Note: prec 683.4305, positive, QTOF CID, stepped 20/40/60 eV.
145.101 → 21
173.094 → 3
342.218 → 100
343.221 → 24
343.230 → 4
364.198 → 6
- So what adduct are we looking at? [2M+H]+
- Give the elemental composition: C20H27N3O2
- Assign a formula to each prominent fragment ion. 342.218 C20H28N3O2+, 145.101 C11H13+
- What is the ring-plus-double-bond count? 9
- Any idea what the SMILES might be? Cc1cc(C)cc(C2(C(=O)N3CCCC(N4CCNC4=O)C3)CC2)c1
